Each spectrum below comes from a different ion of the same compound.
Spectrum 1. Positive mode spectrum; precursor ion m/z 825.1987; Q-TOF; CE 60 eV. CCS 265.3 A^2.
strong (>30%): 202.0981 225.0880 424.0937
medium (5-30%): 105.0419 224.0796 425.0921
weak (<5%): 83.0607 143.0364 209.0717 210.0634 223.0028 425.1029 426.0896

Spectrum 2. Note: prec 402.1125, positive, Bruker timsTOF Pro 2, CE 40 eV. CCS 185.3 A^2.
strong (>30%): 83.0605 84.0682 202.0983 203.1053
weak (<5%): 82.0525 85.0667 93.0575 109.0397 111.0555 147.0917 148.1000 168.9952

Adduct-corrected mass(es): 401.1047 from 825.1987 as [2M+Na]+; 401.1052 from 402.1125 as [M+H]+.
Assigned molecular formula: C19H19N3O5S. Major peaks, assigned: from the [M+H]+ precursor, 202.0983 C11H12N3O+; 109.0397 C5H5N2O+; 84.0682 C4H8N2+; 83.0605 C4H7N2+. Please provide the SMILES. COC(=O)c1cccc(S(=O)(=O)Nc2c(C)n(C)n(-c3ccccc3)c2=O)c1.
